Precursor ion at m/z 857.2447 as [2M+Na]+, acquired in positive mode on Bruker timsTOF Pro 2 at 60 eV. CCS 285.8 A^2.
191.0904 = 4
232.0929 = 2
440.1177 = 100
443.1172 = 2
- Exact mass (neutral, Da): 417.1271
- Formula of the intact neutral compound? C19H20FN5O3S
- Tentative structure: c1(F)ccc(-c2c(C)sc(=O)n2CC(=O)Nc2ccn(CC(=O)N(C)C)n2)cc1
